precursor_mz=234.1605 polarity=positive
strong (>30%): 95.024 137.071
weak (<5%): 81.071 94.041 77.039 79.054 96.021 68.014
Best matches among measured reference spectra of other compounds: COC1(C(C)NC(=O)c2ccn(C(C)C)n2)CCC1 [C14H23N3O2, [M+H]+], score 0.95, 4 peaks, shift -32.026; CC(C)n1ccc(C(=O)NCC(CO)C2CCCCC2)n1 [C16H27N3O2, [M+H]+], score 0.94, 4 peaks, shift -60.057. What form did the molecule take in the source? [M+H-H2O]+. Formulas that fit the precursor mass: C13H21N3O2 (+1.6 ppm), C10H22FN3O3 (-2.9 ppm), C11H26NO3P (-4.9 ppm); 5 CHNOPSFCl formulas within 10 ppm. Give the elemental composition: C13H21N3O2. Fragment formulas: 137.071 C7H9N2O+; 95.024 C4H3N2O+; 94.041 C4H4N3+; 81.071 C6H9+. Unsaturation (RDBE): 5. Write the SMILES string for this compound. CC(C)n1cnc(C(=O)NCC2CCCC2O)c1. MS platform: Bruker timsTOF Pro 2. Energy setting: 40 eV. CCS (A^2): 155.0.
